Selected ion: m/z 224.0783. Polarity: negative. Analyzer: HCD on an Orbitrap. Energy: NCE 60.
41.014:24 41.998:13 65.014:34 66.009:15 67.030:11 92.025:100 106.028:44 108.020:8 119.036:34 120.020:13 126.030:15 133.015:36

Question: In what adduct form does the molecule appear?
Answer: [M-H]-
Question: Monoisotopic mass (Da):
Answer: 225.0862
Question: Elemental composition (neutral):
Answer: C8H11N5O3
Question: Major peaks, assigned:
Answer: 133.015 C5HN4O-; 120.020 C5H2N3O-; 119.036 C5H3N4-; 106.028 C4H2N4-; 41.998 CNO-
Question: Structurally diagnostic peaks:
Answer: 41.998 = cyanate
Question: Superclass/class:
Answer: Organoheterocyclic compounds > Imidazopyrimidines > Purines and purine derivatives
Question: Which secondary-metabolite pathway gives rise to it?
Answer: Alkaloids > Pseudoalkaloids > pteridine alkaloids
Question: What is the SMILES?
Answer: c12[nH]c(N)nc(=O)c1ncn2COCCO
Question: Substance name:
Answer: acyclovir
Question: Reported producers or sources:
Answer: Epicoccum nigrum
